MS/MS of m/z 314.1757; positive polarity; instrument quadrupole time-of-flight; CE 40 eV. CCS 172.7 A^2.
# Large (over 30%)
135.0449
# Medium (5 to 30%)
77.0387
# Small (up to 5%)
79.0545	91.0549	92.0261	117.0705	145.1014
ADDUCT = [M+H]+
CANDIDATE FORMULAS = C10H25FN5O3P (+1.7 ppm), C19H23NO3 (+2.0 ppm), C10H28N5O2PS (-5.5 ppm), C14H29F2NS2 (-8.1 ppm); 27 CHNOPSFCl formulas within 10 ppm
FORMULA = C19H23NO3
DIAGNOSTIC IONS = 135.0449 = methylenedioxybenzyl or methoxybenzoyl; 77.0387 = phenyl
RDBE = 9
SMILES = COc1ccccc1C(=O)NCC(C)(CO)Cc1ccccc1
